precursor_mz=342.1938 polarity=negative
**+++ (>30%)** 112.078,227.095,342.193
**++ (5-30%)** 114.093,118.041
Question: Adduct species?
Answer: [M-H]-
Question: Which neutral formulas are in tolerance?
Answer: C18H25N5O2 (+0.7 ppm), C14H30FNO7 (+1.3 ppm), C13H28F3N5S (-2.0 ppm), C13H31FN3O4P (-7.4 ppm); 28 CHNOPSFCl formulas within 10 ppm
Question: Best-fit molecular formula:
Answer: C18H25N5O2
Question: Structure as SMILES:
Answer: CC(O)C1CCN(C(=O)NC2CCN(c3ccc(C#N)cn3)CC2)C1
Question: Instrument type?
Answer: Bruker timsTOF Pro 2
Question: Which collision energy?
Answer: 20/40/60 eV combined
Question: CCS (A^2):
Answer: 188.6
